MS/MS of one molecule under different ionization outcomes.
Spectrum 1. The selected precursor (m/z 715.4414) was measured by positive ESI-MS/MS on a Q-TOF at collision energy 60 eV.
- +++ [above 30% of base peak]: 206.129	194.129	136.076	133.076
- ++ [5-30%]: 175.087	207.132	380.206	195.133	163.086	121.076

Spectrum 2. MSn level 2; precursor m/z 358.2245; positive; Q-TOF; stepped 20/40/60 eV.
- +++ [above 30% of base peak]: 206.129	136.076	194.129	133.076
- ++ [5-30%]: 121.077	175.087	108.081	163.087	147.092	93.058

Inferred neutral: 357.2171 from 715.4414 as [2M+H]+; 357.2172 from 358.2245 as [M+H]+
Formula	C19H27N5O2
Fragments	from the [M+H]+ precursor, 206.129 C11H16N3O+, 194.129 C10H16N3O+, 136.076 C8H10NO+, 133.076 C8H9N2+, 121.077 C7H9N2+
Smiles	CC(C)c1[nH]ccc1C(=O)NCC1CCC(=O)N(C)C1c1cnn(C)c1
